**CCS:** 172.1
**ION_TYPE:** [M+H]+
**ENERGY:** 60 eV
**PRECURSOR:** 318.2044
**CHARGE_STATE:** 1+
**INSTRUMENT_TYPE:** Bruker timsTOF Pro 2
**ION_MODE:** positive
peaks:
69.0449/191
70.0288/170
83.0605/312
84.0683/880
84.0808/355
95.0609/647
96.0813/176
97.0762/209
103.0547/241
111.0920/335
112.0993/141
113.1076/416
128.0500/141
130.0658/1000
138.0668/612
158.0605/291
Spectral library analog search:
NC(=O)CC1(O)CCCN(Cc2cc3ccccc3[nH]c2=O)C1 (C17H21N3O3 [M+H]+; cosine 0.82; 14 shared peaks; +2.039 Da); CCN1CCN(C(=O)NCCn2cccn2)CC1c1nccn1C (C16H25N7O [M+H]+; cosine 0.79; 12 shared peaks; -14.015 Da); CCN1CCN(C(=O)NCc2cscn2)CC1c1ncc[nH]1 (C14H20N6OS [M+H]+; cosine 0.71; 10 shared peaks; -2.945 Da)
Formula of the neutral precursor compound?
C15H23N7O
Which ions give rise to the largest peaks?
138.0668 C6H8N3O+, 95.0609 C5H7N2+, 84.0683 C4H8N2+
Total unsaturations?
8
Substructures:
tertiary amine, urea, piperazine, imidazole, pyrazole
Compound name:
4-ethyl-3-(1H-imidazol-2-yl)-N-[2-(1H-pyrazol-1-yl)ethyl]piperazine-1-carboxamide
Tentative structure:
CCN1CCN(C(=O)NCCn2cccn2)CC1c1ncc[nH]1
